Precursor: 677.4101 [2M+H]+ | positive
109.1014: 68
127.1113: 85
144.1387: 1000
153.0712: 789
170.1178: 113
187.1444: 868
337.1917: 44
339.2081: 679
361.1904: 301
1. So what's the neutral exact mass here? 338.2006
2. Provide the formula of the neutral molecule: C18H27FN2O3
3. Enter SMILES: CC(C)C1OCCC1CNC(=O)NC(C)c1c(F)cccc1OC
4. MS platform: Bruker timsTOF Pro 2
5. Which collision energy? 40 eV
6. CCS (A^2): 260.0
